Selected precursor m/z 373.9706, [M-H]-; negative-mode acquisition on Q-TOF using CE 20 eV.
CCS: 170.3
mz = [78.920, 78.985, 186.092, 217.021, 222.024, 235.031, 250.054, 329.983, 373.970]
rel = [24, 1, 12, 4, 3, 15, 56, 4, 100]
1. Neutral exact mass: 374.9776
2. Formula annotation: C13H14BrNO5S
3. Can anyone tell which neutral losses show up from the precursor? CO2 (carbon dioxide) to 329.983
4. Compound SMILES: O=S(C)(=O)c1cc(C(=O)N2CCCC2C(=O)O)ccc1Br
5. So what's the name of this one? (2R)-1-(4-bromo-3-methanesulfonylbenzoyl)pyrrolidine-2-carboxylic acid
